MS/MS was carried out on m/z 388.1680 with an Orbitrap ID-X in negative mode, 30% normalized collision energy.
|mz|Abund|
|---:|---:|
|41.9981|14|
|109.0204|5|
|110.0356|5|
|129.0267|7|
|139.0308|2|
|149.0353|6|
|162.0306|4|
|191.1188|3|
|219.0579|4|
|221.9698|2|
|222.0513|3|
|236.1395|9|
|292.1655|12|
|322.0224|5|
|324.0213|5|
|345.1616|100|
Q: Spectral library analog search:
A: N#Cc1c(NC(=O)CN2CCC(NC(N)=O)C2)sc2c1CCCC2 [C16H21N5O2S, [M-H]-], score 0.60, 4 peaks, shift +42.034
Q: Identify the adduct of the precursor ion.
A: [M-H]-
Q: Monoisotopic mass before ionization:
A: 389.1762
Q: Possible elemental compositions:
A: C13H30ClFN5O3P (-1.6 ppm), C12H28FN5O6S (+2.2 ppm), C17H25F2N3O5 (-2.4 ppm), C13H21F6N7 (-2.5 ppm); 46 CHNOPSFCl formulas within 5 ppm
Q: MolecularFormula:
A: C17H25F2N3O5
Q: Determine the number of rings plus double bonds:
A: 6
Q: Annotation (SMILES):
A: CCCC(CCC)C(=O)Nc1ccn(C2OC(CO)C(O)C2(F)F)c(=O)n1
